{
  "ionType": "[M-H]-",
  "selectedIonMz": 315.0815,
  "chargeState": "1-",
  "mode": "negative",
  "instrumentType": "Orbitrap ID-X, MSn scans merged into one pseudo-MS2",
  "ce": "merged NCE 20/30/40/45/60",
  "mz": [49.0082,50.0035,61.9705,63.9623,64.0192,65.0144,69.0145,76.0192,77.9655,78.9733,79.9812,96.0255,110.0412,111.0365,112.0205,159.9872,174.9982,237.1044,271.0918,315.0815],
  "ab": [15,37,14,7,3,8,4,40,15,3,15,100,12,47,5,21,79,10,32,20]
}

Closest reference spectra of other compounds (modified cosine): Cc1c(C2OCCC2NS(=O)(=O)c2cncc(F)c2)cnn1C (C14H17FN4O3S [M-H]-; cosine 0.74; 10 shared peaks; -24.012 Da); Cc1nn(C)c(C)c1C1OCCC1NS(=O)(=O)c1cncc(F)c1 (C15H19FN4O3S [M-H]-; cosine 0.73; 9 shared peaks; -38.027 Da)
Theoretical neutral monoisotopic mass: 316.0893
Elemental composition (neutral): C13H17FN2O4S
Peak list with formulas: 271.0918 C12H16FN2O2S-, 174.9982 C5H4FN2O2S-, 159.9872 C5H3FNO2S-, 96.0255 C5H3FN-, 76.0192 C5H2N-
Mass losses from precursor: CO2 (carbon dioxide) to 271.0918
Assigned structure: CCC1(C(=O)O)CCN(S(=O)(=O)c2cncc(F)c2)CC1
